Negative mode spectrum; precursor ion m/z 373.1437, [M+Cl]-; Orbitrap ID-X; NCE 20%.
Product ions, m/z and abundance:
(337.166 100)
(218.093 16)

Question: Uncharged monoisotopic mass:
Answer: 338.1743
Question: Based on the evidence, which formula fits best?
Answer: C19H22N4O2
Question: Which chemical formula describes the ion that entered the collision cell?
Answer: C19H22ClN4O2-
Question: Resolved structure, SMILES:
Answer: Cc1ccc(N2CC(C(=O)Nc3c4c(nn3C)CCC4)CC2=O)cc1
